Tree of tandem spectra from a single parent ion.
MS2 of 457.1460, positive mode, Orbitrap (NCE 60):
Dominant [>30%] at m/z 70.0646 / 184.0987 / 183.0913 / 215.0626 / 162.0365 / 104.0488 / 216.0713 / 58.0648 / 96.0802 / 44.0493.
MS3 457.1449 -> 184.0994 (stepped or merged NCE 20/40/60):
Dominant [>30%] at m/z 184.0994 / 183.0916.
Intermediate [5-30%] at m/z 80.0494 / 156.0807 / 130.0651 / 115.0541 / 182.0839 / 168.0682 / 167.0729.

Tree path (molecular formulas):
C23H26ClN4O2S+ -(C11H14ClN2O2S)-> C12H12N2+
1. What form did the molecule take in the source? [M+H]+
2. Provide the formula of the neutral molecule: C23H25ClN4O2S
3. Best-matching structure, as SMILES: COc1ccc(NC(=O)CSC2=NC3(CCN(C)CC3)N=C2c2ccccc2)cc1Cl
